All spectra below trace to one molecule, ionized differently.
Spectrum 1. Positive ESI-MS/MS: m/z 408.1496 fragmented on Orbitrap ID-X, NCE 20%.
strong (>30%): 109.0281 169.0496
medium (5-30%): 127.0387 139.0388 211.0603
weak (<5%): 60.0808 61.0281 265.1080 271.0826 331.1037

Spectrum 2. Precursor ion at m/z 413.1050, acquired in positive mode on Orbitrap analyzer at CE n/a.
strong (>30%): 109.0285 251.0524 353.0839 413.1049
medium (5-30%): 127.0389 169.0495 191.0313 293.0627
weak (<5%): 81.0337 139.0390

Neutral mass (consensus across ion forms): 390.1158 from 408.1496 as [M+NH4]+, 390.1158 from 413.1050 as [M+Na]+
FORMULA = C16H22O11
FRAGMENTS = from the [M+Na]+ precursor, 353.0839 C14H18NaO9+, 293.0627 C12H14NaO7+, 251.0524 C10H12NaO6+, 127.0389 C6H7O3+, 109.0285 C6H5O2+
CLASS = Organic acids and derivatives > Carboxylic acids and derivatives
SMILES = O(C(C)=O)C1C(OC(C)=O)C(COC(C)=O)OC(OC(C)=O)C1OC(C)=O
REPORTED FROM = Wendlandia tinctoria
